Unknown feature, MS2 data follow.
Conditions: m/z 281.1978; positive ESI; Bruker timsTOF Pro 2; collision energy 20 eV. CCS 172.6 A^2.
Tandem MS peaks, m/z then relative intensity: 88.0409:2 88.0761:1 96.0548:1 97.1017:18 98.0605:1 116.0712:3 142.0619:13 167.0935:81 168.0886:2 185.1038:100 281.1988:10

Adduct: [M+H]+
Formula: C14H24N4O2
Smiles: CC1CCCCC1OCCNC(=O)C(C)n1cncn1
